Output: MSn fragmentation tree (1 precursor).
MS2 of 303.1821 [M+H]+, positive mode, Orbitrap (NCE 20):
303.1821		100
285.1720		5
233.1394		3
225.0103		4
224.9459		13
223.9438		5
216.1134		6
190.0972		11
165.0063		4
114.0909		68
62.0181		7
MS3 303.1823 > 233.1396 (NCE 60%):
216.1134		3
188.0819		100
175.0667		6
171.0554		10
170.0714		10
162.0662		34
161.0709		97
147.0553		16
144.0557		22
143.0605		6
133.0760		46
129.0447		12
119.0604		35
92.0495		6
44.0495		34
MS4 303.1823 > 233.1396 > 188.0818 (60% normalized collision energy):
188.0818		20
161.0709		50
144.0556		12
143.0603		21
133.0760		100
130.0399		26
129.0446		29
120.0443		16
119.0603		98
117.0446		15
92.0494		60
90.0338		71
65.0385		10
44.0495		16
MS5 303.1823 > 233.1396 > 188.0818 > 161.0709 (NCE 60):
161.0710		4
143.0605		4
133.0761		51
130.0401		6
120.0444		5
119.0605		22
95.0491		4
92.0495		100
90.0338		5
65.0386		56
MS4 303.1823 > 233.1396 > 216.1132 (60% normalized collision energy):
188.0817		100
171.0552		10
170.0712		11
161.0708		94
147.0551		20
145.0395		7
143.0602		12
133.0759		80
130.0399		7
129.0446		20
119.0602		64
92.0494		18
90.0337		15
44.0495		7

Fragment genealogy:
C16H23N4O2+ -(C4H6O)-> C12H17N4O+ -(C2H7N)-> C10H10N3O+ -(CHN)-> C9H9N2O+
C16H23N4O2+ -(C4H6O)-> C12H17N4O+ -(H3N)-> C12H14N3O+
FORMULA	C16H22N4O2
SMILES	C(CNc1nc2ccccc2n(CC)c1=O)NC(=O)C(C)C
